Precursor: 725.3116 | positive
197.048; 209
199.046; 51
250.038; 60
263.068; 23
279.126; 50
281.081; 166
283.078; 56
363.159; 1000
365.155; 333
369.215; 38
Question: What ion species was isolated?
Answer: [2M+H]+
Question: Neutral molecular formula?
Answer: C18H23ClN4O2
Question: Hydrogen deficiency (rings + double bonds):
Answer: 9
Question: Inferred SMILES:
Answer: Cc1noc(CNc2ccc(C(=O)N(C)C3CCCCC3)c(Cl)c2)n1
Question: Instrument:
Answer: Bruker timsTOF Pro 2
Question: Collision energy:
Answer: 20/40/60 eV combined
Question: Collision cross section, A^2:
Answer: 265.9
